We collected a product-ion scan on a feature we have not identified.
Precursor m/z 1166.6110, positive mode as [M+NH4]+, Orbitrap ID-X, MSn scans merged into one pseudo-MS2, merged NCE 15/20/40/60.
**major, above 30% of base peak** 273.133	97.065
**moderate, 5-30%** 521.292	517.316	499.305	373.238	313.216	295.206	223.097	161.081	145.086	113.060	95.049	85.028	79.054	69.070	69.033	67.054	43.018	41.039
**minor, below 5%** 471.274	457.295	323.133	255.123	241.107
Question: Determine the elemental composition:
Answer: C59H88O22
Question: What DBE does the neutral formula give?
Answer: 16
Question: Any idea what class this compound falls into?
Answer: Lipids and lipid-like molecules > Steroids and steroid derivatives > Steroidal glycosides
Question: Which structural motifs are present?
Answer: ester; alcohol; methoxy; glycoside; benzene ring; steroid-type tetracycle
Question: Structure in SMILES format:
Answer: COC1CC(OC2CCC3(C)C(=CCC4C3C(OC(C)=O)C(OC(=O)C=Cc3ccccc3)C3(C)C(C(C)O)CCC43O)C2)OC(C)C1OC1CC(OC)C(OC2OC(C)C(OC3OC(CO)C(O)C(O)C3O)C(OC)C2O)C(C)O1
